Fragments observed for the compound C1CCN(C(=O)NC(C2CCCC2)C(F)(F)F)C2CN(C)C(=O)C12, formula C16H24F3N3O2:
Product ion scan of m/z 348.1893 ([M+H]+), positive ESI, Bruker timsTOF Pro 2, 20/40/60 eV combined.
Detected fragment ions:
|M/Z|rel_int|Annotation|
|:---|:---|:---|
|96.045|4||
|96.082|9|C6H10N+|
|110.061|4||
|111.059|7|C7H8F+|
|124.077|17||
|125.074|4||
|126.092|12|C7H12NO+|
|138.092|12||
|153.103|25||
|155.119|54|C8H15N2O+|
|181.098|100|C9H13N2O2+|
|348.190|42|C16H25F3N3O2+|
Collision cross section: 180.8
